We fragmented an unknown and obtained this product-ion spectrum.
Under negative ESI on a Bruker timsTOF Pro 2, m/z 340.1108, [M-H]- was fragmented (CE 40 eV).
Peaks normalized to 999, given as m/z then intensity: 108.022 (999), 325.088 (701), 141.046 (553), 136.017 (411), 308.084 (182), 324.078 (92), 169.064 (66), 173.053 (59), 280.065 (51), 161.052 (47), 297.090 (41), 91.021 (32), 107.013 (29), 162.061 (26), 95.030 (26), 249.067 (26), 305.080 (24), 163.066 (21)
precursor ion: C18H15FN3O3-
neutral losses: CH3 (a methyl radical) to 325.088, CH4O (methanol) to 308.084
formula: C18H16FN3O3
smiles: COc1cccc(C(=O)Nc2cnn(-c3ccccc3F)c2C)c1O
